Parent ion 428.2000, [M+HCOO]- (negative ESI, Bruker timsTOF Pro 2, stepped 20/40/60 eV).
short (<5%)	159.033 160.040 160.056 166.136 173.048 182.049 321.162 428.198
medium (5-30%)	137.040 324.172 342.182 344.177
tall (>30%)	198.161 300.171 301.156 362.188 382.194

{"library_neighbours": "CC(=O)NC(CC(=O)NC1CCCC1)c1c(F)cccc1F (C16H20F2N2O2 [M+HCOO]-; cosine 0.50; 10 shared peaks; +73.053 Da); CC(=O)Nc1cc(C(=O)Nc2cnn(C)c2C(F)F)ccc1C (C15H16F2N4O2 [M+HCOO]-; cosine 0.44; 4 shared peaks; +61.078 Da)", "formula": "C19H27F2N3O3", "fragments": "382.194 C19H26F2N3O3-, 362.188 C19H25FN3O3-, 301.156 C17H21N2O3-, 300.171 C17H22N3O2-, 198.161 C10H20N3O-", "smiles": "COCC1(CNC(=O)CC(NC(C)=O)c2c(F)cccc2F)CCNCC1"}
